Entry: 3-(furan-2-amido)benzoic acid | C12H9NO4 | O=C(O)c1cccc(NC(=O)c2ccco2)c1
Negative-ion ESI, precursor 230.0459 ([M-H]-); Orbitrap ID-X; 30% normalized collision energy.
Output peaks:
41.9981/4
67.0185/7
74.0243/2
92.0501/6
110.0243/21
118.0294/2
162.0192/8
186.0556/100
230.0457/5
